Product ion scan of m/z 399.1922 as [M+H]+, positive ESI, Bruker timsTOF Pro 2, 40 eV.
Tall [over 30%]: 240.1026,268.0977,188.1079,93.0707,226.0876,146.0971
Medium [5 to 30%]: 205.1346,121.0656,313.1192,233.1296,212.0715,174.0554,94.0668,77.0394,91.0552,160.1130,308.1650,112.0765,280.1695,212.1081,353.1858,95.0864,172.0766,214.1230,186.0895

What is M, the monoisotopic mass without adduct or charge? 398.1842. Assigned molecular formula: C22H26N2O5. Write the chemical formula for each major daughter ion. 268.0977 C16H14NO3+; 240.1026 C15H14NO2+; 188.1079 C12H14NO+. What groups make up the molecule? carboxylic acid; amide; imide; benzene ring. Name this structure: 2-{[4-(3-ethyl-2,6-dioxopiperidin-3-yl)phenyl]carbamoyl}spiro[3.3]heptane-2-carboxylic acid. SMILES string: CCC1(c2ccc(NC(=O)C3(C(=O)O)CC4(CCC4)C3)cc2)CCC(=O)NC1=O.
